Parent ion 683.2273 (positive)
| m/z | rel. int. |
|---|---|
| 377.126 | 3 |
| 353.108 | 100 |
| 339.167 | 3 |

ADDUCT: [2M+Na]+
FORMULA: C15H17F3N2O3
INSTRUMENT: Bruker timsTOF Pro 2
COLLISION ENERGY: 40 eV
CCS: 251.5
